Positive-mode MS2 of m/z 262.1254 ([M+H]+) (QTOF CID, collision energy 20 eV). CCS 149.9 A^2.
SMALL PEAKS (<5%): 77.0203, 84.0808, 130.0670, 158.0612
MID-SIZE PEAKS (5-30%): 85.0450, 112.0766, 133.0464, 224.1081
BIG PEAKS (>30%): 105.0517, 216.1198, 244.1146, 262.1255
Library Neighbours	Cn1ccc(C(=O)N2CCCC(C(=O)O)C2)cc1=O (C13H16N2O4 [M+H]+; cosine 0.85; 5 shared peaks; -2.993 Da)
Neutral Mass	261.1176
Candidate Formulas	C12H17F2NO3 (+1.8 ppm), C10H19F4NS (+2.6 ppm), C7H18ClF2N5O (+5.1 ppm), C10H17ClFN5 (+9.5 ppm); 11 CHNOPSFCl formulas within 10 ppm
Formula	C12H17F2NO3
Diagnostic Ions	84.0808 = tetrahydropyridinium (piperidine type)
Name	1-[1-(difluoromethyl)cyclobutanecarbonyl]piperidine-3-carboxylic acid
Smiles	O=C(O)C1CCCN(C(=O)C2(C(F)F)CCC2)C1
